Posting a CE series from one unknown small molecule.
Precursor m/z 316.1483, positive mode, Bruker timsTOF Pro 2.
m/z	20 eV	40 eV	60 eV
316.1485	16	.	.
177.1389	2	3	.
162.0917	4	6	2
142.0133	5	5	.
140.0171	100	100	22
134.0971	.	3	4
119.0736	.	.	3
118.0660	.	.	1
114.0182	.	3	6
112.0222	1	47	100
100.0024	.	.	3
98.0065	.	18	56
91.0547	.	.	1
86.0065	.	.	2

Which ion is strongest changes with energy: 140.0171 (C6H6NOS+) at the low end, 112.0222 (C5H6NS+) at the high end.
Q: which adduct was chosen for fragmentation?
[M+H]+
For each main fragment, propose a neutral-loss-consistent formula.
140.0171 C6H6NOS+; 112.0222 C5H6NS+; 98.0065 C4H4NS+
Elemental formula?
C17H21N3OS
Give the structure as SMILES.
Cc1cccc(N2CCN(C(=O)CCc3nccs3)CC2)c1
